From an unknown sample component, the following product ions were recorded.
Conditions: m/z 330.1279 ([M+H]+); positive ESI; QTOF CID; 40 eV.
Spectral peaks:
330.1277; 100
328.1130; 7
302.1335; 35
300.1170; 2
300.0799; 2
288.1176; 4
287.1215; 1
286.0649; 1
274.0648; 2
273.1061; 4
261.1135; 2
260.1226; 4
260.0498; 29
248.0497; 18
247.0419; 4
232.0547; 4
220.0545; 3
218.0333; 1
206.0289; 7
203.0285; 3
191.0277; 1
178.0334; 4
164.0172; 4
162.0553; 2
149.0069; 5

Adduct [M+H]+ -> M = 330.1279 - 1.0073 = 329.1206 Da
Considering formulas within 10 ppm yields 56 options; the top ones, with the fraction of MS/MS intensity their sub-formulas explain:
C8H21FN7O2PS +2.2 ppm, 93%
C11H18F3N3O5 +2.3 ppm, 92%
C17H19N3O2S +2.5 ppm, 98%
C14H17F2N3O4 +5.8 ppm, 92%
C10H16FN9OS +7.2 ppm, 97%
Taking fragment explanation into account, C17H19N3O2S ranks highest (+2.5 ppm; RDBE 10).
Main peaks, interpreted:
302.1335 C16H20N3OS+, loss of carbon monoxide (CO)
288.1176 C15H18N3OS+, loss of C2H2O
273.1061 C15H17N2OS+, loss of C2H3NO
260.1226 C14H18N3S+, loss of C3H2O2
260.0498 C12H10N3O2S+, loss of C5H10
248.0497 C11H10N3O2S+, loss of C6H10
232.0547 C11H10N3OS+, loss of C6H10O
Substructure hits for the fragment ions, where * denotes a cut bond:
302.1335 *COc1ccc(-c2csc(N3CCCC(C)C3)n2)cc1N*
288.1176 *Nc1cc(-c2csc(N3CCCC(C)C3)n2)ccc1O*
273.1061 *Oc1ccc(-c2csc(N3CCCC(C)C3)n2)cc1*
248.0497 *N(*)c1nc(-c2ccc3c(c2)NC(=O)CO3)cs1
Hence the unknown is CC1CCCN(c2nc(-c3ccc4c(c3)NC(=O)CO4)cs2)C1, corresponding to C17H19N3O2S.
